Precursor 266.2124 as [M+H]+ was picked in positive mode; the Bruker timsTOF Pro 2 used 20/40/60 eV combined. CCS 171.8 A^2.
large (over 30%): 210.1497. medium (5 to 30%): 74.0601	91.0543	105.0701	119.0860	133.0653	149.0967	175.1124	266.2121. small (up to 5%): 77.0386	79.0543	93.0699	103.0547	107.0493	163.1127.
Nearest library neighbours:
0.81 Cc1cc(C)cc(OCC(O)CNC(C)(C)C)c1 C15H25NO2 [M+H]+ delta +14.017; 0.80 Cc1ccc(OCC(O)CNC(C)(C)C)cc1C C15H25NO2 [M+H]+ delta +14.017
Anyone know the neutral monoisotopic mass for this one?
265.2042
Formulas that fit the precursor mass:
C13H28FNO3 (-0.7 ppm), C9H27N7S (+1.0 ppm), C16H27NO2 (+3.6 ppm), C11H28ClN5 (+6.8 ppm), C9H24FN7O (+9.4 ppm)
So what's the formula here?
C16H27NO2
What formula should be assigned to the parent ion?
C16H28NO2+
Give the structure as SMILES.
CC(C)c1ccc(OCC(O)CNC(C)(C)C)cc1
